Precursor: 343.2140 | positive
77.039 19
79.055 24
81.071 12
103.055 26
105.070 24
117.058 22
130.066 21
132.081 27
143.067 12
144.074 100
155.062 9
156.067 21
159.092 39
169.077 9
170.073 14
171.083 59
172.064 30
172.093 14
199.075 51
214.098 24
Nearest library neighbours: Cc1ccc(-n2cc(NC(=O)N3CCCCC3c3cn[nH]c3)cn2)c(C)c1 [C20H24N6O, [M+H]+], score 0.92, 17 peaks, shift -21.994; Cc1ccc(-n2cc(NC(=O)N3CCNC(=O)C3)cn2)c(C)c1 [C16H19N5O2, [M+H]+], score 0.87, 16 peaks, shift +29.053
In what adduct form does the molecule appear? [M+H]+
Q: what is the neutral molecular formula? C19H26N4O2
Notes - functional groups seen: alcohol, urea, benzene ring, pyrazole
Structure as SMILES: Cc1ccc(-n2cc(NC(=O)N(C)CC3(O)CCCC3)cn2)c(C)c1
Which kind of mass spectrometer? Bruker timsTOF Pro 2
Energy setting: 60 eV
CCS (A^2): 193.0
